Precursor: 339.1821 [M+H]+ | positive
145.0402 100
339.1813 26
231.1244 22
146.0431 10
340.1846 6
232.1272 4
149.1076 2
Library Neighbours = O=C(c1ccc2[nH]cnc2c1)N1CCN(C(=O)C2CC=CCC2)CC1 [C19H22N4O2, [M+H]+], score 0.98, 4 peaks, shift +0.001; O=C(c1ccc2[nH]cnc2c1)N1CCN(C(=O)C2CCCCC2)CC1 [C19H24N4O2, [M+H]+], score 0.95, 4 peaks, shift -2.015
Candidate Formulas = C19H22N4O2 (+1.6 ppm), C11H23F5N4O2 (+2.1 ppm), C17H27N2O3P (-3.3 ppm); 38 CHNOPSFCl formulas within 10 ppm
Formula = C19H22N4O2
Fragments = 231.1244 C12H15N4O+, 145.0402 C8H5N2O+
Rdbe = 11
Smiles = O=C(CC1C=CCC1)N1CCN(C(=O)c2ccc3[nH]cnc3c2)CC1
Instrument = Bruker timsTOF Pro 2
Collision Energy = 20 eV
Ccs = 189.9
